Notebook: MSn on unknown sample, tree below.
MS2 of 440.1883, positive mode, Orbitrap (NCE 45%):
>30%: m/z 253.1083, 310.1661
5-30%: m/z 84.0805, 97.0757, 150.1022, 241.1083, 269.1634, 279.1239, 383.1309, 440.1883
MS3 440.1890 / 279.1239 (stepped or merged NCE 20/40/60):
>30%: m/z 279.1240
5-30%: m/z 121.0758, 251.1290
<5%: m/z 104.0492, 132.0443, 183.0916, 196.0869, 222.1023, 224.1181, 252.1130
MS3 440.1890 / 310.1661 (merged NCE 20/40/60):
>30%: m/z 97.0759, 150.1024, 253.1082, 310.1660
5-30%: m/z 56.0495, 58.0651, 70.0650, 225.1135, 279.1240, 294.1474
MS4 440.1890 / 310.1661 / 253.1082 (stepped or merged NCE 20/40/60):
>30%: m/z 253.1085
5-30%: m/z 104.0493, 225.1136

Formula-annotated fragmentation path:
C23H24F2N5O2+, minus C7H9F2NO gives C16H15N4O+
C23H24F2N5O2+, minus C6H4F2O gives C17H20N5O+, minus C3H7N gives C14H13N4O+
ADDUCT: [M+H]+
FORMULA: C23H23F2N5O2
SMILES: CN1CCN(c2ccc(-c3cccc(NC(=O)COc4ccc(F)cc4F)c3)nn2)CC1
